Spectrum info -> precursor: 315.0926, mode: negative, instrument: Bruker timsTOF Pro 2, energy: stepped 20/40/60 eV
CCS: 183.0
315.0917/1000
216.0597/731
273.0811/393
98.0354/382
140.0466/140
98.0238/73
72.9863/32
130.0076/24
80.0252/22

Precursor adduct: [M-H]-. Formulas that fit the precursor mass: C10H19F3N4S2 (-1.4 ppm), C15H16N4O2S (+1.5 ppm), C10H22FN2O4PS (-7.3 ppm), C14H21Cl2F3 (+8.3 ppm); 60 CHNOPSFCl formulas within 10 ppm. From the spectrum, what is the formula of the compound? C15H16N4O2S. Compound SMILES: CC(=O)NCC(=O)Nc1nnc(C2(c3ccccc3)CC2)s1.
